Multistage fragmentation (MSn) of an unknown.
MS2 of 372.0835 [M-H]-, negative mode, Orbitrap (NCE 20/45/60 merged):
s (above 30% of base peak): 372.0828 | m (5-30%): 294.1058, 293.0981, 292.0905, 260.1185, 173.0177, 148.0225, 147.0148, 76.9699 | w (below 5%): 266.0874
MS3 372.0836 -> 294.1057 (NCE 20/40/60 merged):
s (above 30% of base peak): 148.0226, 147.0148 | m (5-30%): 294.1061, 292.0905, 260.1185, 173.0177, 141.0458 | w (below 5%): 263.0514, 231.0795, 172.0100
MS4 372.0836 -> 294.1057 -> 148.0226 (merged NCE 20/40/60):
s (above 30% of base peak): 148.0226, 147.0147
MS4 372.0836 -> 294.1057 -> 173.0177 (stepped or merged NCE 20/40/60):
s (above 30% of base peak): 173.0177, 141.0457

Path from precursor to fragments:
C18H18N3O2S2- -(CH2O2S)-> C17H16N3S- -(C8H11N)-> C9H5N2S-
{"formula": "C18H19N3O2S2", "smiles": "CCCc1cc(-c2nc(-c3ccc(NS(C)(=O)=O)cc3)cs2)ccn1"}
